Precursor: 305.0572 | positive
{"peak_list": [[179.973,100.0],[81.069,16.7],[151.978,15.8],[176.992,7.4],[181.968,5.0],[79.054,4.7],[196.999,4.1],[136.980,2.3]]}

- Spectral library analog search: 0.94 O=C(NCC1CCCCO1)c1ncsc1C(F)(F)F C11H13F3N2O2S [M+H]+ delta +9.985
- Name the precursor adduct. [M+H-H2O]+
- Which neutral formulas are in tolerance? C12H13F3N2O3S (+1.8 ppm), C16H16FO2PS (+3.8 ppm), C12H19ClN2O2S2 (+8.8 ppm); 94 CHNOPSFCl formulas within 10 ppm
- Candidate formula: C12H13F3N2O3S
- Fragment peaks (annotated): 179.973 C5HF3NOS+, 151.978 C4HF3NS+, 81.069 C6H9+
- SMILES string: O=C(NC1CCC(C(=O)O)CC1)c1ncsc1C(F)(F)F
- Which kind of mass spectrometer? Bruker timsTOF Pro 2
- Collision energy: 40 eV
- Collision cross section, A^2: 157.2
